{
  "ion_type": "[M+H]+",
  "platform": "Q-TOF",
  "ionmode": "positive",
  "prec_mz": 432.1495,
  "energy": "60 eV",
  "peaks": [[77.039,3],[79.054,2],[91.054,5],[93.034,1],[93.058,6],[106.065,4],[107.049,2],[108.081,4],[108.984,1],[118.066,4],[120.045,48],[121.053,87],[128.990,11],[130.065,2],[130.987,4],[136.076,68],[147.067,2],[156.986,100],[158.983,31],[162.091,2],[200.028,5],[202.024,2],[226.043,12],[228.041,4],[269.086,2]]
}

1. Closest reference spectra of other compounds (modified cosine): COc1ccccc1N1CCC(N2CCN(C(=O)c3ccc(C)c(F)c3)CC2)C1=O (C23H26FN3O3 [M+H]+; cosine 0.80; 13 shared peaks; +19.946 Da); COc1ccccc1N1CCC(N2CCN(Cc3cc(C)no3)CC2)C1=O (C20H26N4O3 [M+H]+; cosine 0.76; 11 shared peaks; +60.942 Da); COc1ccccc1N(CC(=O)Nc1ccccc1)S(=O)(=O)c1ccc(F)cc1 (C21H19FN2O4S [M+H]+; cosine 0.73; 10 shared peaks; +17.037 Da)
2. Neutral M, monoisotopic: 431.1412
3. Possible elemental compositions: C22H23ClFN3O3 (+2.4 ppm), C22H25NO6S (+4.6 ppm), C18H18F5N5O2 (+9.6 ppm); 189 CHNOPSFCl formulas within 10 ppm
4. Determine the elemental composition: C22H23ClFN3O3
5. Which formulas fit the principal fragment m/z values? 156.986 C7H3ClFO+, 136.076 C8H10NO+, 120.045 C7H6NO+
6. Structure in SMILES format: c1(C(=O)N2CCN(C3CCN(c4ccccc4OC)C3=O)CC2)c(F)cccc1Cl
7. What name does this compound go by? 3-[4-(2-chloro-6-fluorobenzoyl)piperazin-1-yl]-1-(2-methoxyphenyl)pyrrolidin-2-one
